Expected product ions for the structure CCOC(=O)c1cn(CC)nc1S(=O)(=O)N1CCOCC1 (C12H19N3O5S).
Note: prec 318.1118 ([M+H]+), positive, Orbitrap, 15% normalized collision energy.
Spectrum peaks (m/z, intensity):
- Dominant (> 30 %): 155.027,272.070 [C10H14N3O4S+]
- Intermediate (5–30 %): 85.052 [C4H7NO+],100.039,171.023 [C6H7N2O2S+],173.038 [C6H9N2O2S+],189.033 [C6H9N2O3S+],318.111 [C12H20N3O5S+]
- Minor (≤ 5 %): 84.044 [C4H6NO+],208.108,290.081 [C10H16N3O5S+]
